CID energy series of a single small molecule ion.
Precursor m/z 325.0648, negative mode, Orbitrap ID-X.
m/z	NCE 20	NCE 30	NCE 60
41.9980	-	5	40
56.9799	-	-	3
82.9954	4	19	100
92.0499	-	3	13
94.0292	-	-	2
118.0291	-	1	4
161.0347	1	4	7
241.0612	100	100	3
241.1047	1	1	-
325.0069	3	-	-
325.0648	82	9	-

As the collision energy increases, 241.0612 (C13H9N2O3-) gives way to 82.9954 (C4H3S-) as the dominant ion.
- Precursor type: [M-H]-
- Which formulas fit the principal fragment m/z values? 241.0612 C13H9N2O3-; 92.0499 C6H6N-; 82.9954 C4H3S-; 41.9980 CNO-
- What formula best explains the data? C17H14N2O3S
- Which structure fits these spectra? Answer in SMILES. c1csc(C(=O)Nc2cccc(C(=O)NCc3ccco3)c2)c1
